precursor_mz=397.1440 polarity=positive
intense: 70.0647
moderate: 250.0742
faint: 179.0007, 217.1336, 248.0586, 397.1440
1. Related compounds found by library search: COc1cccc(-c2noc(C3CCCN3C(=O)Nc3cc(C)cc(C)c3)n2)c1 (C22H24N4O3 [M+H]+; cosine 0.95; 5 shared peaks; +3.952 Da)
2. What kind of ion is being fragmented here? [M+H]+
3. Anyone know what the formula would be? C21H21ClN4O2
4. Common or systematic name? 2-[3-(3-chlorophenyl)-1,2,4-oxadiazol-5-yl]-N-(2-phenylethyl)pyrrolidine-1-carboxamide
5. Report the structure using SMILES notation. O=C(NCCc1ccccc1)N1CCCC1c1nc(-c2cccc(Cl)c2)no1
6. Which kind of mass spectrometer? Orbitrap ID-X
7. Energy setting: NCE 20%
